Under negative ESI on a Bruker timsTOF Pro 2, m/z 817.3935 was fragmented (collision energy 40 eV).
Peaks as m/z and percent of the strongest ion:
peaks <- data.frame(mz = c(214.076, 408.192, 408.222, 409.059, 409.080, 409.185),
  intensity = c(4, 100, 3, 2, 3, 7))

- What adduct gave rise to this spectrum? [2M-H]-
- Anyone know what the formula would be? C23H27N3O4
- Peak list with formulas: 408.192 C23H26N3O4-
- How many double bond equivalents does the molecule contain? 12
